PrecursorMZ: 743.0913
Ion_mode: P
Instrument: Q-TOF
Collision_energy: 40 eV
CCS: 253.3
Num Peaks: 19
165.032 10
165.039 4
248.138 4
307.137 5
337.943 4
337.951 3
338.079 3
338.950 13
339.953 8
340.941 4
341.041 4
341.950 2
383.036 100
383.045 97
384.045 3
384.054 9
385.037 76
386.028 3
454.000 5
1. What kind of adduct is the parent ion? [2M+Na]+
2. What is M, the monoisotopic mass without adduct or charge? 360.0499
3. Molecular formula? C18H14ClFN2OS
4. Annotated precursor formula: C36H28Cl2F2N4NaO2S2+
